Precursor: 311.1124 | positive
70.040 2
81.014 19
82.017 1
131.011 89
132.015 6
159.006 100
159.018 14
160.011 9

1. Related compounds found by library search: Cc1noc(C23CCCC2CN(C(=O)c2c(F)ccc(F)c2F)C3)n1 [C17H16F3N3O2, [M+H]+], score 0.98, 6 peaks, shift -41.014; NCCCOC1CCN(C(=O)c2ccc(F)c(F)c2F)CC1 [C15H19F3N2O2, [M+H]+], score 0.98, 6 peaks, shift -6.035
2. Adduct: [M+H]+
3. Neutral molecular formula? C14H13F3N4O
4. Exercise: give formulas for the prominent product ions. 159.006 C7H2F3O+, 131.011 C6H2F3+
5. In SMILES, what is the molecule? O=C(c1ccc(F)c(F)c1F)N1CCC(n2ccnn2)CC1
6. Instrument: Bruker timsTOF Pro 2
7. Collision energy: 60 eV
8. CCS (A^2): 173.2
